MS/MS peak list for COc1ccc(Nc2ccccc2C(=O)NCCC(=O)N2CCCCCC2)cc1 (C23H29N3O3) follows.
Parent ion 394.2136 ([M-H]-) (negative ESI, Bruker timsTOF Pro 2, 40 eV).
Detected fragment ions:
high (> 30 %): 226.075 [C13H10N2O2-]
mid (5–30 %): 241.098 [C14H13N2O2-], 183.068 [C12H9NO-]
low (≤ 5 %): 208.063 [C13H8N2O-], 379.190 [C22H25N3O3-], 107.037 [C6H5NO-], 223.085 [C14H11N2O-]
Ion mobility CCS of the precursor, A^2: 196.8
